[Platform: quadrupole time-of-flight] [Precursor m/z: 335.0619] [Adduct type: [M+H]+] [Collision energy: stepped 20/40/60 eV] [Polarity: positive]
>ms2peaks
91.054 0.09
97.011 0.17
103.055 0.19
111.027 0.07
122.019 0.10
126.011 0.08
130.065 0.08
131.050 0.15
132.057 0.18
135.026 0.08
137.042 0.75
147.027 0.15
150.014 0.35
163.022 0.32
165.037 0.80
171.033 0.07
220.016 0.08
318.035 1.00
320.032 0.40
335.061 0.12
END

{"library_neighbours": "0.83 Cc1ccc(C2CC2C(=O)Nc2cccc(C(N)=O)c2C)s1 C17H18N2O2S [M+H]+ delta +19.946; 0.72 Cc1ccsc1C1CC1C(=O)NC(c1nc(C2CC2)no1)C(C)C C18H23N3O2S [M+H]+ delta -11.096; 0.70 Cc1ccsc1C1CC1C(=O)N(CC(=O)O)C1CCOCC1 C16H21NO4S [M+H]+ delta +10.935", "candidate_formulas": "C16H15ClN2O2S (+1.0 ppm), C14H14N4O2S2 (-3.6 ppm), C9H15ClF3N4O2P (-8.1 ppm); 107 CHNOPSFCl formulas within 10 ppm", "formula": "C16H15ClN2O2S", "neutral_losses": "H3N (ammonia) to 318.035", "smiles": "Cc1ccc(C2CC2C(=O)Nc2ccc(Cl)c(C(N)=O)c2)s1", "name": "2-chloro-5-[2-(5-methylthiophen-2-yl)cyclopropaneamido]benzamide"}
